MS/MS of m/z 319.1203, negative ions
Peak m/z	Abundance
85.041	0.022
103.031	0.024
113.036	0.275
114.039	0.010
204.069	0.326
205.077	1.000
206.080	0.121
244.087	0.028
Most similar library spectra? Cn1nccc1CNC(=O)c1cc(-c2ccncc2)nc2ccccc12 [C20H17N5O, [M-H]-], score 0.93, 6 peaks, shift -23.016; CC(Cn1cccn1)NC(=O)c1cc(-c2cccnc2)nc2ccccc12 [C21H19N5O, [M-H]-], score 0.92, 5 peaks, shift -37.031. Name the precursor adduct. [M-H]-. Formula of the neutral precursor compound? C18H16N4O2. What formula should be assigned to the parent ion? C18H15N4O2-. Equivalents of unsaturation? 13. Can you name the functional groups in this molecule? amide, benzene ring, pyridine. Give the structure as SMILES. c1ccc2nc(-c3cccnc3)cc(C(=O)NCC(=O)NC)c2c1. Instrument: Bruker timsTOF Pro 2. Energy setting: 40 eV. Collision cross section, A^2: 181.8.
